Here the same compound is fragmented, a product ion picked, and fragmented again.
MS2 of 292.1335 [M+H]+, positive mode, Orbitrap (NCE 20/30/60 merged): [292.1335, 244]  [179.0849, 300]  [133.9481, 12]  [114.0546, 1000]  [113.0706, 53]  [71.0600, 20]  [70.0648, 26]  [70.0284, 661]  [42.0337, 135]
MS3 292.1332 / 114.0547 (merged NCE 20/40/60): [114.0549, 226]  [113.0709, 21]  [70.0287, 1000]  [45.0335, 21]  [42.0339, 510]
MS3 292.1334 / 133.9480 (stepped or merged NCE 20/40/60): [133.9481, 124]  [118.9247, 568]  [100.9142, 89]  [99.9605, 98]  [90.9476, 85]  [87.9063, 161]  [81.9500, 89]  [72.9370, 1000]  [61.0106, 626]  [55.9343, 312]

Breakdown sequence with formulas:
C11H22N3O4S+, minus C6H14N2O2S gives C5H8NO2+
FORMULA: C11H21N3O4S
SMILES: CCS(=O)(=O)N1CCN(C(=O)N2CCOCC2)CC1
